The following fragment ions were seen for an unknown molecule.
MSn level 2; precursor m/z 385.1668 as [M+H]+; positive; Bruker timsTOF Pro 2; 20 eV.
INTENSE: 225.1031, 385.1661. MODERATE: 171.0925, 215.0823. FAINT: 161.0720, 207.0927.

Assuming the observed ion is [M+H]+, M is 385.1668 - 1.0073 = 384.1595 Da.
Taking C23H20N4O2 from the 100 candidates at 10 ppm (+2.3 ppm error, RDBE 16).
Observed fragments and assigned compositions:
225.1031 C14H13N2O+, loss of C9H8N2O
215.0823 C12H11N2O2+, loss of C11H10N2
171.0925 C11H11N2+, loss of C12H10N2O2
161.0720 C9H9N2O+, loss of C14H12N2O
Give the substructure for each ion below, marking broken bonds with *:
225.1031 *CCC(=O)Nc1ccc(-c2ccccc2)cn1
215.0823 *C(=O)CCn1cnc2c(C)cccc2c1=O
171.0925 *Nc1ccc(-c2ccccc2)cn1
161.0720 *n1cnc2c(C)cccc2c1=O
Everything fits c1cccc(-c2ccc(NC(=O)CCn3cnc4c(C)cccc4c3=O)nc2)c1, a C23H20N4O2 molecule.
